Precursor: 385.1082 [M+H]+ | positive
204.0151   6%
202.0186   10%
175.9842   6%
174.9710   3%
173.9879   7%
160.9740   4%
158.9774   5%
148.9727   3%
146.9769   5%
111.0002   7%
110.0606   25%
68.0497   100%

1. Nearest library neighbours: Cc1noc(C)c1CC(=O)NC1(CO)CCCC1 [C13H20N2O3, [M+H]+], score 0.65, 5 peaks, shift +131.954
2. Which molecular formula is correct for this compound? C18H22Cl2N2O3
3. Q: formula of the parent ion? C18H23Cl2N2O3+
4. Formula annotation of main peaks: 202.0186 C9H10Cl2N+, 158.9774 C7H5Cl2+, 111.0002 C6H4Cl+, 110.0606 C6H8NO+, 68.0497 C4H6N+
5. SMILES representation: CCOC(=O)C(c1cc(Cl)cc(Cl)c1)N(CC)Cc1c(C)noc1C
6. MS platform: Bruker timsTOF Pro 2
7. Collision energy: 60 eV
8. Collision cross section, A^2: 188.2
